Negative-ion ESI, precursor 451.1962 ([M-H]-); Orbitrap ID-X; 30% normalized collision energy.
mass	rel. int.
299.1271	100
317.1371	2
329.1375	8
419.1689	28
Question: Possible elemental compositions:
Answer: C22H27F3N4O3 (-0.1 ppm), C15H35F2N4O5PS (+0.2 ppm), C14H31F3N6O5S (+1.3 ppm), C23H32O9 (-2.6 ppm), C15H32F4N6OS2 (+4.3 ppm); 92 CHNOPSFCl formulas within 5 ppm
Question: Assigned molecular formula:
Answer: C23H32O9
Question: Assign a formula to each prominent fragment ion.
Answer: 419.1689 C22H27O8-, 329.1375 C19H21O5-, 299.1271 C18H19O4-
Question: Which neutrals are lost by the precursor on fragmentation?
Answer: CH4O (methanol) to 419.1689
Question: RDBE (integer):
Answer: 8
Question: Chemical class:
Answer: Carbohydrates and carbohydrate conjugates
Question: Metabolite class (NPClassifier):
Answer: Polyketides / Aromatic polyketides / Depsides
Question: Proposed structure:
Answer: CCCC=CC=CCCc1cc(O)c(C2OC(CO)C(O)C(O)C2O)c(O)c1C(=O)OC
